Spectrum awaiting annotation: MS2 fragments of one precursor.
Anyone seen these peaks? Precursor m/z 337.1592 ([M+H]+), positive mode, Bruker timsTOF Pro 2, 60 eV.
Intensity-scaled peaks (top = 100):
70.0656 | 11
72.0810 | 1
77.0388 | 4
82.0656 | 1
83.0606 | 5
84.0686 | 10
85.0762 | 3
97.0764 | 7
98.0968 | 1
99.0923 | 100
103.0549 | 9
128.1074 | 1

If [M+H]+ is correct, the neutral compound is 337.1592 - 1.0073 = 336.1519 Da.
Mass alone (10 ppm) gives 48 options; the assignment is C17H24N2O3S, error +3.5 ppm, RDBE 7.
Key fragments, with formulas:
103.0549 C8H7+, loss of C9H18N2O3S
99.0923 C5H11N2+, loss of C12H14O3S
97.0764 C5H9N2+, loss of C12H16O3S
84.0686 C4H8N2+, loss of C13H17O3S
70.0656 C4H8N+, loss of C13H17NO3S
Matched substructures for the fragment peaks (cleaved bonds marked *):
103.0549 *c1ccc(C=C)cc1
99.0923 *CN1CCN(*)CC1
97.0764 *CN1CCN(*)CC1
84.0686 *N1CCN(*)CC1
The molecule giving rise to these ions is C=Cc1ccc(S(=O)(=O)N2CCN(CC3CCOC3)CC2)cc1 (C17H24N2O3S).
